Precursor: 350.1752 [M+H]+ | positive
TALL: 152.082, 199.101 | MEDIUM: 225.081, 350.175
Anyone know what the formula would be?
C15H23N7OS
What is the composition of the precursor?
C15H24N7OS+
Assigned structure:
CCc1nsc(N2CCN(C(=O)Nc3cn(C)nc3CC)CC2)n1
Which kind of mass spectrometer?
Orbitrap ID-X
Collision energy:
NCE 20
